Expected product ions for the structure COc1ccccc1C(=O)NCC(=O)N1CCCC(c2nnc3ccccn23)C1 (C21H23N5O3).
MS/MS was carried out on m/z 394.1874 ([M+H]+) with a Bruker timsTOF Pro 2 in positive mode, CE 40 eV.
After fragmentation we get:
134.0714(0.04) "C7H8N3+"
135.0443(0.62) "C8H7O2+"
146.0711(0.05) "C8H8N3+"
174.1030(0.35) "C10H12N3+"
203.1295(1.00) "C11H15N4+"
